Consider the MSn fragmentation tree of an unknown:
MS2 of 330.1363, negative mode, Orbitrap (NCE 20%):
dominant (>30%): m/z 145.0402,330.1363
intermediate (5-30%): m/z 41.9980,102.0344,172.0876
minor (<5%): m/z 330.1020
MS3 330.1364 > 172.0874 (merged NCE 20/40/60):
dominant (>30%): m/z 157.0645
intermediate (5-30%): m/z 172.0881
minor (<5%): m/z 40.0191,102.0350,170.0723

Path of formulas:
C19H16N5O- -(C9H6N2O)-> C10H10N3-
1. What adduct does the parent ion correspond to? [M-H]-
2. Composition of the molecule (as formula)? C19H17N5O
3. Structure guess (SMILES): Cn1c(CCNC(=O)c2cccc(C#N)c2)nnc1-c1ccccc1
